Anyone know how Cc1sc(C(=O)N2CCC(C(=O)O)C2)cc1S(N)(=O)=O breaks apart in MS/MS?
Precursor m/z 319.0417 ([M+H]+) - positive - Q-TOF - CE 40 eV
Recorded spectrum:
203.979 100 C6H6NO3S2+
186.952 93 C6H3O3S2+
94.996 64 C5H3S+
158.957 17 C5H3O2S2+
122.990 12 C6H3OS+
157.950 8 C5H2O2S2+
138.986 5
130.963 4 C4H3OS2+
